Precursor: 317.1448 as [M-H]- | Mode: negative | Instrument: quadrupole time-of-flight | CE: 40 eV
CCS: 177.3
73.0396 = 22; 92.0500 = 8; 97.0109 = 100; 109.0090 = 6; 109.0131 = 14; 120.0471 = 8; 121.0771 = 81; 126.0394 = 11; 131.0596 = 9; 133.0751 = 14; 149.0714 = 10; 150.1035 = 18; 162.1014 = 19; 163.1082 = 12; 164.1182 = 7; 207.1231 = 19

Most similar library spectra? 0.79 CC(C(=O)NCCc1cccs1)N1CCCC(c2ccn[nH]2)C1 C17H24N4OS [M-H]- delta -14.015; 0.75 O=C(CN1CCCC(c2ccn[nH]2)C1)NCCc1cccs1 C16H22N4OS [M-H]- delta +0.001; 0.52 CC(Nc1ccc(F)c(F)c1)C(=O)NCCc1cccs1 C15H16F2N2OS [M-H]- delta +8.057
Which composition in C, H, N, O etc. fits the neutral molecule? C16H22N4OS
Peak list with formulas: 163.1082 C9H13N3-; 162.1014 C9H12N3-; 150.1035 C8H12N3-; 149.0714 C8H9N2O-; 133.0751 C8H9N2-; 121.0771 C7H9N2-; 97.0109 C5H5S-; 73.0396 C2H5N2O-
Annotation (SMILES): Cc1ccc(CNC(=O)CN2CCCC(c3ccn[nH]3)C2)s1
